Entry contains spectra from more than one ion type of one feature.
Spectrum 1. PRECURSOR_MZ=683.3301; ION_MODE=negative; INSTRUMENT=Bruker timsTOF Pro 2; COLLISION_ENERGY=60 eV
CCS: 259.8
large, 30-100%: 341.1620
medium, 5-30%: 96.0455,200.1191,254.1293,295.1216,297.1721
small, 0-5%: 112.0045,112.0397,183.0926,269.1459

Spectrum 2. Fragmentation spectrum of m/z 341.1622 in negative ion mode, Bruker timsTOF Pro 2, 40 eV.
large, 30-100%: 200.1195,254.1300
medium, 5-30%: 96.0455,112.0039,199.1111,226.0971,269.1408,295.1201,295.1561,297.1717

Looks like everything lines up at 342.1687 from 683.3301 as [2M-H]-; 342.1695 from 341.1622 as [M-H]- neutral.
1. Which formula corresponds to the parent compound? C18H22N4O3
2. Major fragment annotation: from the [2M-H]- precursor, 341.1620 C18H21N4O3-; 297.1721 C17H21N4O-; 295.1216 C16H15N4O2-; 254.1293 C15H16N3O-; 200.1191 C12H14N3-
3. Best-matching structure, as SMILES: Cc1cc(C)cc(-n2nc(NC(=O)C3CCC(C(=O)O)N3)cc2C)c1
4. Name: (2S,5R)-5-{[1-(3,5-dimethylphenyl)-5-methyl-1H-pyrazol-3-yl]carbamoyl}pyrrolidine-2-carboxylic acid
